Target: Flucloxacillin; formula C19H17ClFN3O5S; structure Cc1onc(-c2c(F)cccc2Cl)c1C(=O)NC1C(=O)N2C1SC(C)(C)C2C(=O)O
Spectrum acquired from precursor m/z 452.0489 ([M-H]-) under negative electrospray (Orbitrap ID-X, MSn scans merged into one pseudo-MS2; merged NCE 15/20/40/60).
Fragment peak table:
mass,Relative intensity %,Ion
41.003,13,C2HO-
41.998,13,CNO-
65.998,3,C3NO-
83.014,100,C4H3O2-
150.011,3,
191.001,16,
205.017,3,C10H6ClN2O-
233.012,24,C11H6ClN2O2-
248.989,8,
257.011,3,C13H6ClN2O2-
263.004,7,
275.029,3,
290.999,69,C13H8ClN2O2S-
311.005,54,
388.051,25,C18H12ClFN3O4-
408.058,3,C18H16ClFN3O3S-
